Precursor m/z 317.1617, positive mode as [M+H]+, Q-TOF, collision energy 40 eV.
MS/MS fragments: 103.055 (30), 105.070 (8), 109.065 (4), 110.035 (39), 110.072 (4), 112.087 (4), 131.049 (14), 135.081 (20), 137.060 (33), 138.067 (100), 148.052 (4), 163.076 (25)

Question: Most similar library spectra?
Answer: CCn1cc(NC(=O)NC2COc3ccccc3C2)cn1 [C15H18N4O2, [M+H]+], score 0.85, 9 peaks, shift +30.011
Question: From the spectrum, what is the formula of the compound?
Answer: C16H20N4O3
Question: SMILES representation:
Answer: C(C)n1cc(NC(=O)NC2COc3c(cccc3OC)C2)cn1
